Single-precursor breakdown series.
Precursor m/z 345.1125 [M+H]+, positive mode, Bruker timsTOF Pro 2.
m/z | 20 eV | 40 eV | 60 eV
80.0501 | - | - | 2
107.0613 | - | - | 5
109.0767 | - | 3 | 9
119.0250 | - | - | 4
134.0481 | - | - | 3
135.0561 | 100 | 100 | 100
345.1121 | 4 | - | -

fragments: 135.0561 C7H7N2O+
formula: C17H17ClN4O2
smiles: C1CN(c2ccc(Cl)cc2)C(=O)C1NC(=O)Nc1ccncc1C
